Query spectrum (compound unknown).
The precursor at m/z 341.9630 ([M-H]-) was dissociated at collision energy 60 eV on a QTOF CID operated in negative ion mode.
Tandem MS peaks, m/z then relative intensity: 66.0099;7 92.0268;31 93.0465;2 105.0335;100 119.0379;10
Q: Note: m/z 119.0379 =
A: C5H3N4-
Q: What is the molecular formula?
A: C11H7Cl2N5O2S
Q: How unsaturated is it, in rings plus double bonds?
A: 10
Q: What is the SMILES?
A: O=S(=O)(Nc1nc2ncccn2n1)c1c(Cl)cccc1Cl
